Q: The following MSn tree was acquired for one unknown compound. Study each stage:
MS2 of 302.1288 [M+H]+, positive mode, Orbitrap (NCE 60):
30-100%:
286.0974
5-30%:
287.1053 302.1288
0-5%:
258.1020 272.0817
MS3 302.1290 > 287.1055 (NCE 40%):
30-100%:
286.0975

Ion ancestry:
C19H16N3O+ -(CH3)-> C18H13N3O+
formula: C19H15N3O
class: Organoheterocyclic compounds > Diazanaphthalenes
name: Dehydroevodiamine
smiles: C1CN2C(=O)c3ccccc3N(C)C2=C2N=c3ccccc3=C12
